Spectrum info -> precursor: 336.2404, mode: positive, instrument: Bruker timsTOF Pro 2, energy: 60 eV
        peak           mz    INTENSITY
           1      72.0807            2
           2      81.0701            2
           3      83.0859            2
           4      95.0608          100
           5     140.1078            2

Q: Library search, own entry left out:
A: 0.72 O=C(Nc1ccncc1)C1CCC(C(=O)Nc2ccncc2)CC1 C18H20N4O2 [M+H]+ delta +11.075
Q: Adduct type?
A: [M+H]+
Q: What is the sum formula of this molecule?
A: C17H29N5O2
Q: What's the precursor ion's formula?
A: C17H30N5O2+
Q: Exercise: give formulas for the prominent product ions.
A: 95.0608 C5H7N2+
Q: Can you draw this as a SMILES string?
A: c1c(CN(CCC)C(=O)NC2CCC(C(=O)NC)CC2)cnn1C
Q: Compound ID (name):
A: N-methyl-4-({[(1-methyl-1H-pyrazol-4-yl)methyl](propyl)carbamoyl}amino)cyclohexane-1-carboxamide
